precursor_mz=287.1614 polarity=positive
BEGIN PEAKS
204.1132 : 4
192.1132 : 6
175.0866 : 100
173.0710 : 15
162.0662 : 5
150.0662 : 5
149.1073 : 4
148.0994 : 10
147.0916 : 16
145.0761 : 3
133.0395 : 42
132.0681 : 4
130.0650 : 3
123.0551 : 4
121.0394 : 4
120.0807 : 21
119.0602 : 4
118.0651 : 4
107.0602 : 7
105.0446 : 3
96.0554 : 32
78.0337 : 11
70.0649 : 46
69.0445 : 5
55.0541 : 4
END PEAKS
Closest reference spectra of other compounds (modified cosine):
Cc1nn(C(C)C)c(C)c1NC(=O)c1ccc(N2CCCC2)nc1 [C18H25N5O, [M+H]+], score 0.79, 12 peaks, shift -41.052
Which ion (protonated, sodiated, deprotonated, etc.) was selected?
[M+H]+
Formula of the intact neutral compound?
C14H18N6O
Annotate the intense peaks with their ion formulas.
175.0866 C10H11N2O+; 173.0710 C10H9N2O+; 148.0994 C9H12N2+; 147.0916 C9H11N2+; 133.0395 C7H5N2O+; 96.0554 C4H6N3+; 78.0337 C5H4N+; 70.0649 C4H8N+
Predicted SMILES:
Cn1ncc(CNC(=O)c2ccc(N3CCCC3)nc2)n1
Instrument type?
Orbitrap ID-X
Energy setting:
NCE 60
